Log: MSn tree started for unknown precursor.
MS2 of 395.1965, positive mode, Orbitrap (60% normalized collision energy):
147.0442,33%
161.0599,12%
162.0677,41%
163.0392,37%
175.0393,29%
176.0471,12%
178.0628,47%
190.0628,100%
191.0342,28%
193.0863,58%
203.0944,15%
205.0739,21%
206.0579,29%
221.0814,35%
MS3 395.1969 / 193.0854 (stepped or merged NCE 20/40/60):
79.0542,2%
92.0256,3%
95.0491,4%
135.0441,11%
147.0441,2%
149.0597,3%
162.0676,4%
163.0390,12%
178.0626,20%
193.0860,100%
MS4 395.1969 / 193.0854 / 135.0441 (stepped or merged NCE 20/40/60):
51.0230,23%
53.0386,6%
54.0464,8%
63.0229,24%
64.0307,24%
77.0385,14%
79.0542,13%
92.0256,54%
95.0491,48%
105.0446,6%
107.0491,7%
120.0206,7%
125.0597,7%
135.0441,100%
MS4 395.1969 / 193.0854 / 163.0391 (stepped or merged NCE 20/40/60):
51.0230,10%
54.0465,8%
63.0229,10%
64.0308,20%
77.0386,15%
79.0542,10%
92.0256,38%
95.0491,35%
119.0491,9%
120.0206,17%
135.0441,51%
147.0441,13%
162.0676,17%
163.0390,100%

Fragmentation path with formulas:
C23H27N2O4+, minus C12H14N2O gives C11H13O3+, minus C3H6O gives C8H7O2+
C23H27N2O4+, minus C12H14N2O gives C11H13O3+, minus C2H6 gives C9H7O3+
{"adduct": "[M+H]+", "formula": "C23H26N2O4", "name": "TG4-155", "smiles": "COc1cc(C=CC(=O)NCCn2c(C)cc3ccccc32)cc(OC)c1OC"}
